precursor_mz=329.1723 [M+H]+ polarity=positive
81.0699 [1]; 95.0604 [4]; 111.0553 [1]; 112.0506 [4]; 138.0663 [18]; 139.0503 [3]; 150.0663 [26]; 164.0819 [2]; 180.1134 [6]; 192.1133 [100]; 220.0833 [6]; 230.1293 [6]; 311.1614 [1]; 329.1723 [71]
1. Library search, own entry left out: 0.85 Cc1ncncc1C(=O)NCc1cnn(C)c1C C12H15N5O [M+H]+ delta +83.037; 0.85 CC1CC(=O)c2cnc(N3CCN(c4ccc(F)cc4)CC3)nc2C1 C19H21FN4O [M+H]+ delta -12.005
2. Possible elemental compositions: C14H29ClO6 (-0.7 ppm), C16H20N6O2 (+0.8 ppm), C11H23F3N6S (-2.1 ppm); 22 CHNOPSFCl formulas within 5 ppm
3. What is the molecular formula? C16H20N6O2
4. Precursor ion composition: C16H21N6O2+
5. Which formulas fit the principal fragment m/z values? 192.1133 C10H14N3O+, 150.0663 C7H8N3O+, 138.0663 C6H8N3O+
6. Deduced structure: Cc1ccnc(C(=O)N2CCC(C3CC3)C2c2n[nH]c(=O)n2C)n1
7. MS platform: Orbitrap ID-X
8. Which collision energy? 20% (normalized)
